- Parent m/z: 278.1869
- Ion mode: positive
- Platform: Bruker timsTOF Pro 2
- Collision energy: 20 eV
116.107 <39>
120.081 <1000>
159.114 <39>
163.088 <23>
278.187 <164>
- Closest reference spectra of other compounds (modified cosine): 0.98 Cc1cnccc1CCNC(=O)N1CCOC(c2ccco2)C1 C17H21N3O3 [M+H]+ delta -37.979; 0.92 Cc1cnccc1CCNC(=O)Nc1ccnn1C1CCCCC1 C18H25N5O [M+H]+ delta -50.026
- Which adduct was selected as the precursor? [M+H]+
- Deduce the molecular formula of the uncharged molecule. C15H23N3O2
- What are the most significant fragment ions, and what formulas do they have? 159.114 C7H15N2O2+, 120.081 C8H10N+, 116.107 C6H14NO+
- double_bond_equivalents: 6
- Structural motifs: urea, pyridine, morpholine
- Give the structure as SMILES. CCC1COCCN1C(=O)NCCc1ccncc1C
- Proper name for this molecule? 3-ethyl-N-[2-(3-methylpyridin-4-yl)ethyl]morpholine-4-carboxamide
